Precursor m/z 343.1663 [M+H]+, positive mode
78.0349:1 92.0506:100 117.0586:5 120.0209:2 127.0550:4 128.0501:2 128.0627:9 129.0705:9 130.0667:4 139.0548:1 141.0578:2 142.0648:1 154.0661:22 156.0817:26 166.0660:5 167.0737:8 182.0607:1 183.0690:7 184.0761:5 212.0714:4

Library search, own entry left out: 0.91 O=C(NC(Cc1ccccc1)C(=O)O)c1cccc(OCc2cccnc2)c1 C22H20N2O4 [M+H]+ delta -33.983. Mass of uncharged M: 342.1580. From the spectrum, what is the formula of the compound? C19H22N2O4. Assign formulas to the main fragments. 212.0714 C13H10NO2+, 184.0761 C12H10NO+, 183.0690 C12H9NO+, 167.0737 C12H9N+, 166.0660 C12H8N+, 156.0817 C11H10N+, 154.0661 C11H8N+, 92.0506 C6H6N+. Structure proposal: O=C(OC)C(C)(CC)NC(=O)c1cccc(OCc2cccnc2)c1. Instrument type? Bruker timsTOF Pro 2. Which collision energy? 60 eV. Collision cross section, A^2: 176.2.
